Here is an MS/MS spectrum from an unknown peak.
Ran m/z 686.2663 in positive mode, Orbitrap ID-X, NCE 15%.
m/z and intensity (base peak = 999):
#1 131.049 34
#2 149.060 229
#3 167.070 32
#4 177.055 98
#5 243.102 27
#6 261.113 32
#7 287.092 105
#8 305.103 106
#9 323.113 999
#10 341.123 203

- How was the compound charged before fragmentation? [M+NH4]+
- Which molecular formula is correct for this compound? C31H40O16
- SMILES: COc1ccc(C=CC(=O)OC2C(C)OC(OC3C=C(CO)C4C(OC5OC(CO)C(O)C(O)C5O)OC=CC34)C(O)C2O)cc1O
- Compound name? Scropheanoside I
